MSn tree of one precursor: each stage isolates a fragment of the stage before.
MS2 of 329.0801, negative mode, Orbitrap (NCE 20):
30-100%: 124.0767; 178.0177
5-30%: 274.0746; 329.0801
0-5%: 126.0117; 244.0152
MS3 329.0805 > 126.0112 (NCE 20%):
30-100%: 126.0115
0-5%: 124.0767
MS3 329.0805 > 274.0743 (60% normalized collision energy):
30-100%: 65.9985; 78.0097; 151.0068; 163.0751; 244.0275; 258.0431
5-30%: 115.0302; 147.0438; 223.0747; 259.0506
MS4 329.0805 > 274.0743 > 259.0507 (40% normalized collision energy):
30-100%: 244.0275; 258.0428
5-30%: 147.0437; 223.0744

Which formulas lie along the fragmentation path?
C16H14ClN4O2- -(C10H9N3O2)-> C6H5ClN-
C16H14ClN4O2- -(C2HNO)-> C14H13ClN3O- -(CH3)-> C13H10ClN3O-
ADDUCT: [M-H]-
FORMULA: C16H15ClN4O2
SMILES: CC(C)(C)c1cc(C(=O)C(C#N)=NNc2cccc(Cl)c2)no1
NAME: ESI-09
